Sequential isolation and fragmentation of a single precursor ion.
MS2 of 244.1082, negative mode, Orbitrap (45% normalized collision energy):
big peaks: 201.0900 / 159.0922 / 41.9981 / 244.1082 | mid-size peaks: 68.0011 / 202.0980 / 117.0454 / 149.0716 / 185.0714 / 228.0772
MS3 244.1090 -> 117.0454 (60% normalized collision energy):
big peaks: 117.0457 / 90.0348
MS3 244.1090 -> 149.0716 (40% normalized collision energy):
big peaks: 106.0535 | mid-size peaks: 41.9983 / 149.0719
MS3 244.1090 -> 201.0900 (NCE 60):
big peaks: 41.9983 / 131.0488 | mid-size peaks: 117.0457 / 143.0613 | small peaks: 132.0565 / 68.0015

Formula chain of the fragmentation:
C13H14N3O2- -(C6H9NO2)-> C7H5N2-
C13H14N3O2- -(C2H3O)-> C11H11N3O-
{"adduct": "[M-H]-", "formula": "C13H15N3O2", "smiles": "CC(=O)Nc1ccc(C2=NNC(=O)CC2C)cc1"}
